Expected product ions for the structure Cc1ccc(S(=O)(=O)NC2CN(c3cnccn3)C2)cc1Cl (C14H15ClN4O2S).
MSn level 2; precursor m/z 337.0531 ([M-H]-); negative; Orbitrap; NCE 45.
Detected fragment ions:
337.0522 <3>[C14H14ClN4O2S-] 230.0040 <100>[C9H9ClNO2S-] 203.9883 <13>[C7H7ClNO2S-] 188.9774 <34>[C7H6ClO2S-] 166.0421 <5> 166.0058 <3> 139.0313 <16> 125.0157 <11>[C7H6Cl-] 120.0561 <11>[C6H6N3-] 93.0452 <4>[C5H5N2-] 64.9697 <22>[HO2S-] 63.9619 <28>[O2S-]
